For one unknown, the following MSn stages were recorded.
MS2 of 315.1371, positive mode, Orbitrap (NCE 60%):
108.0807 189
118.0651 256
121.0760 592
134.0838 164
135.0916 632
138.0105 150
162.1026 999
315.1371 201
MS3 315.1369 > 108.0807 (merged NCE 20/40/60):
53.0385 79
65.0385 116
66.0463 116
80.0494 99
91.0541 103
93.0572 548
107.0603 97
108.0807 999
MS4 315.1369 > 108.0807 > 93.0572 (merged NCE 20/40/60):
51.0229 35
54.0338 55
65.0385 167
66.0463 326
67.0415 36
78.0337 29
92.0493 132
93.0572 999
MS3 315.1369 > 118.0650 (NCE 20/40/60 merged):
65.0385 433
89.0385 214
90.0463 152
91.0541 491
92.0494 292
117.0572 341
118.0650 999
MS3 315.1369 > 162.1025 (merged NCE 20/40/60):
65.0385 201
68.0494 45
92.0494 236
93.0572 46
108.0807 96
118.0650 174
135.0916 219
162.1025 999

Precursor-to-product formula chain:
C17H20ClN4+ -(C9H12ClN3)-> C8H8N+
C17H20ClN4+ -(C8H8ClN)-> C9H12N3+
1. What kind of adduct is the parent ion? [M+H]+
2. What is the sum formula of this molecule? C17H19ClN4
3. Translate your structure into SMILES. Clc1ccccc1N1CCN(c2cc(C3CC3)ncn2)CC1
